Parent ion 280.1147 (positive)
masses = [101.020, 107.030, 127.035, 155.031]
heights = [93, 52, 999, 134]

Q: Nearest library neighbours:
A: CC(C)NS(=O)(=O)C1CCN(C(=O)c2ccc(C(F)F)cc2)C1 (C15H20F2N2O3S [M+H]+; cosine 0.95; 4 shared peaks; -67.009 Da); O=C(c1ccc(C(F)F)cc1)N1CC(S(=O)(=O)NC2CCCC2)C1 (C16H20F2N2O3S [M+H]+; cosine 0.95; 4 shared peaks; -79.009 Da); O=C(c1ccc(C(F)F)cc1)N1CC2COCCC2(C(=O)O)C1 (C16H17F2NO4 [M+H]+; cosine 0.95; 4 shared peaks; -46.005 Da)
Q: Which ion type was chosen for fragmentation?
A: [M+H-H2O]+
Q: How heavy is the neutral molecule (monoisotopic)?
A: 297.1176
Q: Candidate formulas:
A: C15H17F2NO3 (+1.1 ppm), C11H24NO4PS (+5.5 ppm), C8H14F3N7O2 (+6.3 ppm); 27 CHNOPSFCl formulas within 10 ppm
Q: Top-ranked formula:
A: C15H17F2NO3
Q: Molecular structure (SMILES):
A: O=C(O)CC1CCCCN1C(=O)c1ccc(C(F)F)cc1
Q: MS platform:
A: Bruker timsTOF Pro 2
Q: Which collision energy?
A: 60 eV
Q: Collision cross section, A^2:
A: 160.7
